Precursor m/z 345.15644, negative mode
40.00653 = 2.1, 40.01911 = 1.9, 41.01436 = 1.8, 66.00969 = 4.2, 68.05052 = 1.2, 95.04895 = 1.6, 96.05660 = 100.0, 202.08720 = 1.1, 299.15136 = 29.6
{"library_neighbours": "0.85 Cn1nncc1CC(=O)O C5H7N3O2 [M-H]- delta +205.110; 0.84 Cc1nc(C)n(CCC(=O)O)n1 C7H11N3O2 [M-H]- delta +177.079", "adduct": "[M+HCOO]-", "candidate_formulas": "C12H25FO7 (-0.6 ppm), C16H20N4O2 (-1.3 ppm), C15H24O6 (+3.2 ppm), C11H23F3N4S (-4.4 ppm), C10H26Cl2N6 (-4.5 ppm); 14 CHNOPSFCl formulas within 5 ppm", "formula": "C16H20N4O2", "precursor_ion": "C17H21N4O4-", "smiles": "CC(=O)c1cccc(NC(=O)CC(C)n2nc(C)nc2C)c1", "name": "N-(3-acetylphenyl)-3-(3,5-dimethyl-1H-1,2,4-triazol-1-yl)butanamide", "instrument": "Orbitrap ID-X, MSn scans merged into one pseudo-MS2", "collision_energy": "NCE 15/20/40/60 merged"}
